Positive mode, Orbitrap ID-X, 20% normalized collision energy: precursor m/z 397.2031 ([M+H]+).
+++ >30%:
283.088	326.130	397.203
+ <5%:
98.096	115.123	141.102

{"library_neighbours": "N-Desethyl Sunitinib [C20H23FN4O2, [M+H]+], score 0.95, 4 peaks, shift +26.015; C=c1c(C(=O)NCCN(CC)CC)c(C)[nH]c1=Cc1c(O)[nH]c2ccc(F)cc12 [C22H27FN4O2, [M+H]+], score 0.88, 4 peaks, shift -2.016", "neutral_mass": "396.1962", "formula": "C22H25FN4O2", "neutral_losses": "C4H9N (pyrrolidine) to 326.130", "rdbe": "12", "smiles": "Cc1[nH]c(C=C2C(=O)Nc3ccc(F)cc32)c(C)c1C(=O)NCCN1CCCC1", "name": "Toceranib"}
